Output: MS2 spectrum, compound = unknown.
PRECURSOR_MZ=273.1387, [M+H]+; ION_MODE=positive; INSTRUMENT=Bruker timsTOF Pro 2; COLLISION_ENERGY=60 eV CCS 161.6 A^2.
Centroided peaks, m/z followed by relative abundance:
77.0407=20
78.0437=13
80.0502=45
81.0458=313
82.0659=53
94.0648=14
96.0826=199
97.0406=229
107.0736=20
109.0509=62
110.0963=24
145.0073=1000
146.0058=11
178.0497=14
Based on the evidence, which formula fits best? C11H20N4O2S
Structural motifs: primary amine, sulfonamide, piperidine, pyrazole
Best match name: 1-{1-[(1-methyl-1H-pyrazol-4-yl)sulfonyl]piperidin-3-yl}ethan-1-amine
Structure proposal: CC(N)C1CCCN(S(=O)(=O)c2cnn(C)c2)C1
